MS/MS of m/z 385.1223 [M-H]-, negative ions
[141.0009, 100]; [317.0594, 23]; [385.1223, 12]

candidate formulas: C20H22N2O4S (-1.2 ppm), C20H25ClF2OS (+3.4 ppm), C16H29F2O2PS2 (-4.9 ppm), C13H27N2O7PS (+5.0 ppm); 73 CHNOPSFCl formulas within 5 ppm
formula: C20H22N2O4S
fragments: 141.0009 C6H5O2S-
groups: amide, sulfone, benzene ring
smiles: CN(C)C(=O)c1cccc(C(=O)NC2CC(S(=O)(=O)c3ccccc3)C2)c1
instrument: Orbitrap ID-X
collision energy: NCE 15%
